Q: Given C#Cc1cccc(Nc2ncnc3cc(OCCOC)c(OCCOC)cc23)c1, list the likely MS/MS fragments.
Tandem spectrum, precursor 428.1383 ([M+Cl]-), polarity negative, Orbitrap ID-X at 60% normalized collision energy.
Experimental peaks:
218.0719 8
246.0664 100 C15H8N3O-
258.0660 5
259.0741 5
260.0818 5
273.0529 4
274.0612 99 C16H8N3O2-
275.0693 6
276.0770 8 C16H10N3O2-
288.0769 10 C17H10N3O2-
292.0719 6
302.0925 46 C18H12N3O2-
